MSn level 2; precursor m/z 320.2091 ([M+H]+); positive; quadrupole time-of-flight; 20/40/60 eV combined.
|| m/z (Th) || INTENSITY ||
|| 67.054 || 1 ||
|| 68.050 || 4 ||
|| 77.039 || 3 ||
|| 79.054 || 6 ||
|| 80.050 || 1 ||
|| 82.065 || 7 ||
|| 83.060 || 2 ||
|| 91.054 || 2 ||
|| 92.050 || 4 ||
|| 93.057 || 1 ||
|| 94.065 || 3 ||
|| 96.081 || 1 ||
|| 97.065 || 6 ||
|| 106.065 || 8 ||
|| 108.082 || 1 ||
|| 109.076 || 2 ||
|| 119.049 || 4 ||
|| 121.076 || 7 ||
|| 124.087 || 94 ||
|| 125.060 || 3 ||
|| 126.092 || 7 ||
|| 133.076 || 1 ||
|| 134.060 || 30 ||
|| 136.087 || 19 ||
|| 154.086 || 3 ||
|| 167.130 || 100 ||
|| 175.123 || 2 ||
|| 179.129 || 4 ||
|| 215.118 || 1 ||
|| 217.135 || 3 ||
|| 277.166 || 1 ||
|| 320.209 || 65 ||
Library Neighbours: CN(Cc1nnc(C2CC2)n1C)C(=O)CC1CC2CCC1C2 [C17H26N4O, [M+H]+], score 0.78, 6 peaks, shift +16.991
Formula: C16H25N5O2
Groups: amide; secondary amine; pyrrolidine
Smiles: CN(Cc1nnc(C2CC2)n1C)C(=O)C12CNCC1CCOC2
